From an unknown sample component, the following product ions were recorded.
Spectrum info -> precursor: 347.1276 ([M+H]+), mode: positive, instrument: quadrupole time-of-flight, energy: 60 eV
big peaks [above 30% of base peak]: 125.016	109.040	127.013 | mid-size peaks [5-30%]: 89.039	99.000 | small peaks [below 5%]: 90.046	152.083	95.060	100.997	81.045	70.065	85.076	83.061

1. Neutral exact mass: 346.1197
2. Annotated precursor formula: C17H20ClN4O2+
3. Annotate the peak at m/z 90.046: C7H6+
4. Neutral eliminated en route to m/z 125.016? C10H14N4O2
5. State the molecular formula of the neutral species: C17H19ClN4O2
6. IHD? 10
7. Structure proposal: Cn1nccc1C(=O)N1CCN(C(=O)Cc2ccccc2Cl)CC1
